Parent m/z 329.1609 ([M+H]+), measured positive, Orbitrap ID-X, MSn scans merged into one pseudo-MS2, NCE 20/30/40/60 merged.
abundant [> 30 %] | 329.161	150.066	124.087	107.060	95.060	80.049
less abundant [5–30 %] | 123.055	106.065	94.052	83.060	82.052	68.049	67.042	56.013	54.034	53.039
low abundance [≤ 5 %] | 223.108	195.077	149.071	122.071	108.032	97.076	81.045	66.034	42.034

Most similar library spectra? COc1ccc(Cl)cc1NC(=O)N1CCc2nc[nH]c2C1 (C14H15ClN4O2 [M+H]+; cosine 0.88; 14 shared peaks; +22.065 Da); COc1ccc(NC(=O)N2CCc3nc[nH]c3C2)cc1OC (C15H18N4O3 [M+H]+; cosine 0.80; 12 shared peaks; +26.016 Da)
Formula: C17H20N4O3
Annotated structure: CCOC(=O)Cc1ccc(NC(=O)N2CCc3nc[nH]c3C2)cc1
Compound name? ETHYL 2-[4-({1H,4H,5H,6H,7H-IMIDAZO[4,5-C]PYRIDINE-5-CARBONYL}AMINO)PHENYL]ACETATE
